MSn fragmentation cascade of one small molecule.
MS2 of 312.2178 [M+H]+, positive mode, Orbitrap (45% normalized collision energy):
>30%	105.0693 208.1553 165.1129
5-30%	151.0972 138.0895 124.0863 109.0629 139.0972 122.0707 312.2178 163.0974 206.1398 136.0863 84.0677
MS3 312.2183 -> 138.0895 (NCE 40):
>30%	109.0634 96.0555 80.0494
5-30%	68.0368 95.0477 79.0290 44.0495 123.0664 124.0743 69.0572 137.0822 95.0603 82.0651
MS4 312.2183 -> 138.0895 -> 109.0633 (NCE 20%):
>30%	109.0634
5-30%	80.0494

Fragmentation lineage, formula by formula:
C18H26N5+ -(C12H16N)-> C6H10N4+ -(CH3N)-> C5H7N3+
Q: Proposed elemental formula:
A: C18H25N5
Q: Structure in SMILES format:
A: CC(c1ccccc1)N1CCN(c2ccc(N(C)C)nn2)CC1
